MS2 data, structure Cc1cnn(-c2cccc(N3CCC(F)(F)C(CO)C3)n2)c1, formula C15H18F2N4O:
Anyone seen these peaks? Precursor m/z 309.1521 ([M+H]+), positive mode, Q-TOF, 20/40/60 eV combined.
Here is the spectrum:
high	187.098,309.153
mid	105.044,271.134
low	78.033,95.061,158.073,199.097,201.113,219.105,251.126,289.142
CCS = 164.6
